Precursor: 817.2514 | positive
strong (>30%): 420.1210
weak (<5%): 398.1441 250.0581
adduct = [2M+Na]+
formula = C20H20ClN5O2
rdbe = 13
instrument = Bruker timsTOF Pro 2
collision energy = 60 eV
ccs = 279.2
